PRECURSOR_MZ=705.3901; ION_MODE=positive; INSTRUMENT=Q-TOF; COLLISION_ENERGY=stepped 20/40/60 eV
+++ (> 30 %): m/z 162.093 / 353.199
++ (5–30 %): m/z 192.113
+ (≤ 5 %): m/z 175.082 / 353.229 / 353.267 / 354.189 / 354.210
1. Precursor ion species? [2M+H]+
2. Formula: C20H24N4O2
3. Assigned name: 3-[(2R,3S)-2-(pyridin-4-yl)oxan-3-yl]-1-(5,6,7,8-tetrahydroquinolin-3-yl)urea
4. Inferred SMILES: O=C(Nc1cnc2c(c1)CCCC2)NC1CCCOC1c1ccncc1
